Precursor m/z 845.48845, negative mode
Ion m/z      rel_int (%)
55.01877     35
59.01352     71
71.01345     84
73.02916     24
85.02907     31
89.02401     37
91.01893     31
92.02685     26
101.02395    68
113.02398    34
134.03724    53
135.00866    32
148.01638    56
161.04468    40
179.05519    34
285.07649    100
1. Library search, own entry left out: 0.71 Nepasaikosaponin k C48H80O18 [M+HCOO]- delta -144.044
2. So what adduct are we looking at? [M+HCOO]-
3. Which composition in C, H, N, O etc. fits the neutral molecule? C42H72O14
4. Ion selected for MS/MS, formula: C43H73O16-
5. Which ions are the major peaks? 101.02395 C4H5O3-; 71.01345 C3H3O2-; 59.01352 C2H3O2-
6. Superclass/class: Lipids and lipid-like molecules > Steroids and steroid derivatives
7. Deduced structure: CC(CCC(OC1OC(COC2OC(CO)C(O)C(O)C2O)C(O)C(O)C1O)C(C)(C)O)C1CCC2(C)C3CC=C4C(CCC(O)C4(C)C)C3(C)C(O)CC12C
8. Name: Mogroside IIA1
9. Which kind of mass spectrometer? Orbitrap ID-X, MSn scans merged into one pseudo-MS2
10. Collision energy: NCE 20/30/40/60 merged
